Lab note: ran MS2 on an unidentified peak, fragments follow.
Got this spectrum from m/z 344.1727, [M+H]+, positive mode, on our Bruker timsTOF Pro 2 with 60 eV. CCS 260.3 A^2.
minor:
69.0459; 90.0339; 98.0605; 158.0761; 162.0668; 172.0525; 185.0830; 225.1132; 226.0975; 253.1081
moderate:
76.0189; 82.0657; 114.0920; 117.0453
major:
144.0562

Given [M+H]+, one obtains M = 344.1727 - 1.0073 = 343.1654 Da.
Elemental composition C17H21N5O3 (+2.9 ppm, RDBE 10), picked from 42 formulas within 10 ppm.
Product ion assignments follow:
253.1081 C14H13N4O+, loss of C3H9NO2
144.0562 C8H6N3+, loss of C9H16N2O3
117.0453 C7H5N2+, loss of C10H17N3O3
114.0920 C6H12NO+, loss of C11H10N4O2
82.0657 C5H8N+, loss of C12H14N4O3
76.0189 C5H2N+, loss of C12H20N4O3
69.0459 C3H5N2+, loss of C14H17N3O3
Correct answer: CNC(=O)C1(COC)CCCN1C(=O)c1cc(-n2cccn2)ccn1 with formula C17H21N5O3
